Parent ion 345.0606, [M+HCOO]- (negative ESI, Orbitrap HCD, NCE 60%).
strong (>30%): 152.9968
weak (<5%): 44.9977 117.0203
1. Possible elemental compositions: C11H13ClN4O4 (-0.5 ppm), C13H4N10 (+1.2 ppm), C17H13FO2S (+1.2 ppm); 30 CHNOPSFCl formulas within 5 ppm
2. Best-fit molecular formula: C11H13ClN4O4
3. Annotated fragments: 152.9968 C5H2ClN4-, 117.0203 C5HN4-
4. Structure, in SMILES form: CC1(O)C(O)C(CO)OC1n1cnc2c(Cl)ncnc21
